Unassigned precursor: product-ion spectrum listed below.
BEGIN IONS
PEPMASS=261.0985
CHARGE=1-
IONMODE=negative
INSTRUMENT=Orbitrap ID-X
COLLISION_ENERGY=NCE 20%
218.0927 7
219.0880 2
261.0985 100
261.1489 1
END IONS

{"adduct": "[M-H]-", "formula": "C12H14N4O3", "smiles": "O=C(c1ccc(=O)[nH]c1)N1CCN2C(=O)NCC2C1", "name": "7-(6-hydroxypyridine-3-carbonyl)-octahydroimidazo[1,5-a]pyrazin-3-one"}
